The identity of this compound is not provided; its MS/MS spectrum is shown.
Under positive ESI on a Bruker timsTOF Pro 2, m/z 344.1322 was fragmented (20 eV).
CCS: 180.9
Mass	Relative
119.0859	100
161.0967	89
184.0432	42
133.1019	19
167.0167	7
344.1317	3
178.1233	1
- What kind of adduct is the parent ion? [M+H]+
- Exact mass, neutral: 343.1242
- Write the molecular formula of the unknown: C19H21NO3S
- Double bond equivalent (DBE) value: 10
- Structural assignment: Cc1ccc(CCC(=O)NC2CS(=O)(=O)c3ccccc32)c(C)c1
- Title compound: 3-(2,4-dimethylphenyl)-N-(1,1-dioxo-2,3-dihydro-1lambda6-benzothiophen-3-yl)propanamide
